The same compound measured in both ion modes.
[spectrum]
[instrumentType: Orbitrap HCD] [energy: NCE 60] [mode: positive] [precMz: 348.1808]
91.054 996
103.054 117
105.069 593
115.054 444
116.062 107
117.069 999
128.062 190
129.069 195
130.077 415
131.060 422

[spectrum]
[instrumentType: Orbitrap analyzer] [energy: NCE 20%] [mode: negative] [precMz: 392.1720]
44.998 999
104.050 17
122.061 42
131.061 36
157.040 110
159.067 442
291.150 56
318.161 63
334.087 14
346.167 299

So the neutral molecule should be 347.1735 from 348.1808 as [M+H]+; 347.1738 from 392.1720 as [M+HCOO]-.
Q: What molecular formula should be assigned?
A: C20H21N5O
Q: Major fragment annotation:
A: from the [M+HCOO]- precursor, 346.167 C20H20N5O-; 159.067 C8H7N4-; 122.061 C7H8NO-
Q: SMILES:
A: CC1(c2ccccc2)CC(NC(=O)Cc2ccc(-n3cnnn3)cc2)C1
